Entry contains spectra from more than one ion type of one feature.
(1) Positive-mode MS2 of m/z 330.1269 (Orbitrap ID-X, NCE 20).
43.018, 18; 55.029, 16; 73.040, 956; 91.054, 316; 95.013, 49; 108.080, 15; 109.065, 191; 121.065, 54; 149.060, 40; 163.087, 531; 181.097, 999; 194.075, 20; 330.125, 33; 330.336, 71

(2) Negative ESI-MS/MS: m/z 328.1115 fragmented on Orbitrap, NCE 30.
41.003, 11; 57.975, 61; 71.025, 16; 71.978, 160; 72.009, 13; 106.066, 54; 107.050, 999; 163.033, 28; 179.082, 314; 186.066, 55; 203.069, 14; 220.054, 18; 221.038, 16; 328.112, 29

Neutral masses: 329.1196 from 330.1269 as [M+H]+, 329.1188 from 328.1115 as [M-H]-.
formula: C17H19N3O2S
fragments: from the [M+H]+ precursor, 181.097 C9H13N2O2+; 163.087 C9H11N2O+; 109.065 C7H9O+; 91.054 C7H7+; 73.040 C2H5N2O+
smiles: c1ccc(CNC(=S)NNC(=O)COc2cccc(C)c2)cc1
